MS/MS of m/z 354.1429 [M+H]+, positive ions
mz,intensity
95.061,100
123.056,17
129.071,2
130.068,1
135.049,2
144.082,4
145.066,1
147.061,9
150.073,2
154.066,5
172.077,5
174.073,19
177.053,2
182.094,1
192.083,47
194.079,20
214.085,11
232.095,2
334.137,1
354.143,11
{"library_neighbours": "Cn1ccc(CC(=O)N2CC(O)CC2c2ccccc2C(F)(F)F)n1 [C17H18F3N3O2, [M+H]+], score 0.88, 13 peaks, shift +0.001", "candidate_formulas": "C8H20F4N7O2P (+1.1 ppm), C17H18F3N3O2 (+1.5 ppm), C14H20ClN7O2 (-3.0 ppm); 69 CHNOPSFCl formulas within 10 ppm", "formula": "C17H18F3N3O2", "smiles": "c1cccc(C2CC(O)CN2C(=O)Cc2cnn(C)c2)c1C(F)(F)F", "name": "1-{4-hydroxy-2-[2-(trifluoromethyl)phenyl]pyrrolidin-1-yl}-2-(1-methyl-1H-pyrazol-4-yl)ethan-1-one", "instrument": "Bruker timsTOF Pro 2", "collision_energy": "40 eV", "ccs": "182.3"}
